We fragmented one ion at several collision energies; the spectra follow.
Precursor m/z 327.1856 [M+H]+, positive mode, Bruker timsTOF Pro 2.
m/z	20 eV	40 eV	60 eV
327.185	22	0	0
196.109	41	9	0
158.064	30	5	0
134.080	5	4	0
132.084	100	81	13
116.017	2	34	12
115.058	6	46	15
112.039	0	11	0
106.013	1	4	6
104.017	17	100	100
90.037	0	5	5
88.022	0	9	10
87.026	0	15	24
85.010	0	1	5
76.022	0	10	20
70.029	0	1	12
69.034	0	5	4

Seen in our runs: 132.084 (C6H14NS+) tops the low-energy scan, 104.017 (C3H6NOS+) tops the high-energy scan.
Q: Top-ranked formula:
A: C15H26N4O2S
Q: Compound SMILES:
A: CC(C)c1noc(CCCNC(=O)N2CCSCCC2C)n1
